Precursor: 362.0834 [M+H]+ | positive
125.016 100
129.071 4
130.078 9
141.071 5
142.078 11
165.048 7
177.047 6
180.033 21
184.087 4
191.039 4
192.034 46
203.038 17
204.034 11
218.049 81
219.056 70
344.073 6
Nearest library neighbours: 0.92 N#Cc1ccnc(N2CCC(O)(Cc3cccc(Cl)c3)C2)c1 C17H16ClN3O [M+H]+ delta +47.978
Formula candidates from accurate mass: C12H17FN5O3PS (-3.5 ppm), C18H17Cl2N3O (+3.5 ppm), C17H11N7OS (+4.3 ppm), C11H18F2NO8P (+6.4 ppm), C13H19F4NO2S2 (-8.9 ppm); 114 CHNOPSFCl formulas within 10 ppm
Suggest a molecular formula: C18H17Cl2N3O
Structure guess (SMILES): OC1(Cc2cccc(Cl)c2)CCN(c2ncc(Cl)c(C)c2C#N)C1
Which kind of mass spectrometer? Bruker timsTOF Pro 2
Energy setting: 40 eV
Collision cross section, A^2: 184.3
